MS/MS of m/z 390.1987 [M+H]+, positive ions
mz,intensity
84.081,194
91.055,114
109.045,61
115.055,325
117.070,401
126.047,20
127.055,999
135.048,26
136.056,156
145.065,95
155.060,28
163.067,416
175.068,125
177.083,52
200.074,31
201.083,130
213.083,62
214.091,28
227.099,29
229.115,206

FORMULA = C24H24FN3O
SMILES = c1c(F)cccc1-c1c[nH]c(C2CCCCN2C(=O)C2CC2c2ccccc2)n1
NAME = 2-[4-(3-fluorophenyl)-1H-imidazol-2-yl]-1-[(1S,2S)-2-phenylcyclopropanecarbonyl]piperidine
INSTRUMENT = Bruker timsTOF Pro 2
COLLISION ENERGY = 60 eV
CCS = 201.8
